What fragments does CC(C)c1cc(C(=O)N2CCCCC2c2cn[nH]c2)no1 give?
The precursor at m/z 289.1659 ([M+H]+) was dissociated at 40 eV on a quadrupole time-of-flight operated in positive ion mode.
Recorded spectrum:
**abundant [30-100%]** 81.0452 [C4H5N2+], 135.0915 [C8H11N2+], 138.0553 [C7H8NO2+]
**less abundant [5-30%]** 80.0496 [C5H6N+], 93.0588 [C6H7N+], 94.0655 [C6H8N+], 95.0618 [C5H7N2+], 107.0616 [C6H7N2+], 108.0810 [C7H10N+], 110.0610 [C6H8NO+], 120.0678 [C7H8N2+], 133.0769 [C8H9N2+]
**low abundance [0-5%]** 82.0656 [C5H8N+], 91.0549, 95.0731 [C6H9N+], 121.0758 [C7H9N2+]
